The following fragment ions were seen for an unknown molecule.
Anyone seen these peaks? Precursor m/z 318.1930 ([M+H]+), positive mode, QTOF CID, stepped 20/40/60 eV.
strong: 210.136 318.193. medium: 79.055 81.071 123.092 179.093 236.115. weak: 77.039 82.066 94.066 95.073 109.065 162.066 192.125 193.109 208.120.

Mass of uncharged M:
317.1852
Formula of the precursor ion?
C16H24N5O2+
Which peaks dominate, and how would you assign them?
210.136 C9H16N5O+; 179.093 C8H11N4O+; 81.071 C6H9+
What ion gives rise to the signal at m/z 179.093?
C8H11N4O+
Neutral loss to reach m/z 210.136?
C7H8O
MolecularFormula:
C16H23N5O2
Q: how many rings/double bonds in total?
8
Anyone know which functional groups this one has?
amide; piperidine
Write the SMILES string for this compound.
CNC(=O)c1nc(C2CCN(C(=O)C3CC3C3CC3)CC2)n[nH]1
